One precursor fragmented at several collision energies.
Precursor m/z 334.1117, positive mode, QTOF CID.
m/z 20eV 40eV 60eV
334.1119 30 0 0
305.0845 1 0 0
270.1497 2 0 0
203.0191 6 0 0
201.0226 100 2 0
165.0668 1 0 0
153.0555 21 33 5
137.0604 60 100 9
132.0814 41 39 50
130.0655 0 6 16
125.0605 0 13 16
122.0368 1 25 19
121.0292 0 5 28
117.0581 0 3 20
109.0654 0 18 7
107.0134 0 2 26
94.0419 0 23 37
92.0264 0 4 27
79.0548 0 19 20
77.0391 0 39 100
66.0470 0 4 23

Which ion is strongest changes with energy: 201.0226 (C8H9O4S+) at the low end, 77.0391 (C6H5+) at the high end.
ADDUCT	[M+H]+
FRAGMENTS	201.0226 C8H9O4S+, 137.0604 C8H9O2+, 132.0814 C9H10N+, 130.0655 C9H8N+, 125.0605 C7H9O2+, 122.0368 C7H6O2+, 121.0292 C7H5O2+, 117.0581 C8H7N+
FORMULA	C17H19NO4S
SMILES	COc1ccc(S(=O)(=O)N2CCc3ccccc3C2)cc1OC
